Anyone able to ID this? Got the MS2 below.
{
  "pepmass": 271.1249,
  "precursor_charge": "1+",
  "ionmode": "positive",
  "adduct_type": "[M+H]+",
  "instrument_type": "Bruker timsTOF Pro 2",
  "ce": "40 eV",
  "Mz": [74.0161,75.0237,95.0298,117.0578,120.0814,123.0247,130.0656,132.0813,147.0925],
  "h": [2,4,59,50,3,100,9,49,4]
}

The [M+H]+ assignment implies a neutral mass of 271.1249 - 1.0073 = 270.1176 Da.
Elemental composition C16H15FN2O (+2.9 ppm, RDBE 10), picked from 24 formulas within 10 ppm.
How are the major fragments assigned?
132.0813 C9H10N+, loss of C7H6FNO
130.0656 C9H8N+, loss of C7H8FNO
123.0247 C7H4FO+, loss of C9H12N2
117.0578 C8H7N+, loss of C8H9FNO
95.0298 C6H4F+, loss of C10H12N2O
Annotated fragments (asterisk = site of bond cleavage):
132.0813 *CCCC(*)c1ccccn1
130.0656 *CCCC(*)c1ccccn1
123.0247 *C(=O)c1cccc(F)c1
117.0578 *CCC(*)c1ccccn1
Answer: 2-[1-(3-fluorobenzoyl)pyrrolidin-2-yl]pyridine; C16H15FN2O; c1(F)cccc(C(=O)N2CCCC2c2ccccn2)c1
